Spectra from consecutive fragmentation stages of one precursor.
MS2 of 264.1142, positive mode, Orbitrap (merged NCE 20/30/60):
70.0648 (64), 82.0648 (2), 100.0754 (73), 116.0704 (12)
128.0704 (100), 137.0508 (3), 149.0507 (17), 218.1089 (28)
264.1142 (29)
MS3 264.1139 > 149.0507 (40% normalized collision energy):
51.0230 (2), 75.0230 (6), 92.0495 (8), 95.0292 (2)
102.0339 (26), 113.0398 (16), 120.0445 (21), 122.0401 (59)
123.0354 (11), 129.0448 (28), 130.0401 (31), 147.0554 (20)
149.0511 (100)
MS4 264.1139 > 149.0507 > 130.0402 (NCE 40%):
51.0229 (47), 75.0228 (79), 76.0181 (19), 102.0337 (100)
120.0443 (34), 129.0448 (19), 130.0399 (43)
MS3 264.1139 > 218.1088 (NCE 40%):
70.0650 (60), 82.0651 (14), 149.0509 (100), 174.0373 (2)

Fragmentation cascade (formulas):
C13H15FN3O2+ -(C5H9NO2)-> C8H6FN2+
C13H15FN3O2+ -(CH2O2)-> C12H13FN3+
Adduct	[M+H]+
Formula	C13H14FN3O2
Smiles	C(=O)(O)C1CCCN1Cc1nc2c(F)cccc2[nH]1
Name	(2R)-1-[(4-fluoro-1H-1,3-benzodiazol-2-yl)methyl]pyrrolidine-2-carboxylic acid
